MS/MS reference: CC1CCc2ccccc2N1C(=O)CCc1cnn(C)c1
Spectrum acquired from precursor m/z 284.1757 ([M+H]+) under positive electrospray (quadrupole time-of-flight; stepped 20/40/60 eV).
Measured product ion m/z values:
# +++ (over 30%)
95.0609	148.1124	284.1763
# ++ (5 to 30%)
106.0656	109.0764	120.0812	137.0713	200.1184
